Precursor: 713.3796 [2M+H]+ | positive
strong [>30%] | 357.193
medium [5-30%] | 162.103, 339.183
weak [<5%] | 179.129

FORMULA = C19H24N4O3
FRAGMENTS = 357.193 C19H25N4O3+, 339.183 C19H23N4O2+, 162.103 C9H12N3+
SMILES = Cn1cnnc1C1CC(O)C(CNC(=O)C2(Oc3ccccc3)CC2)C1
INSTRUMENT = Bruker timsTOF Pro 2
COLLISION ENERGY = 20/40/60 eV combined
CCS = 259.7
